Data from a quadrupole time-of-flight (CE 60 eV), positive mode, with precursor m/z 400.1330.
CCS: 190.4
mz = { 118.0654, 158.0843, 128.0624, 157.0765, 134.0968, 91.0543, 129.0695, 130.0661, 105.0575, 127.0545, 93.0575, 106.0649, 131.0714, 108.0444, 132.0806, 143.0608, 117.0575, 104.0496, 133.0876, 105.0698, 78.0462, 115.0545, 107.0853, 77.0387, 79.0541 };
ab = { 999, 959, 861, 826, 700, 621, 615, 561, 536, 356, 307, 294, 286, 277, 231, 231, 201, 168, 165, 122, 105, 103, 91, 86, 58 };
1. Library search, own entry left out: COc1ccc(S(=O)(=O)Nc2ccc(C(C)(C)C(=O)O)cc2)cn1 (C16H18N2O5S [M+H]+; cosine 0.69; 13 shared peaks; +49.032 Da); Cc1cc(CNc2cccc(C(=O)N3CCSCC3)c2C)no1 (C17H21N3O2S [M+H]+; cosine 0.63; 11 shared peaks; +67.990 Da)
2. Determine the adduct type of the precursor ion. [M+H]+
3. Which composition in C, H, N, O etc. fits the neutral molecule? C20H21N3O4S
4. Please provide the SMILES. Cc1ccc(-n2cc(S(=O)(=O)Nc3ccc(C(C)(C)C(=O)O)cc3)cn2)cc1
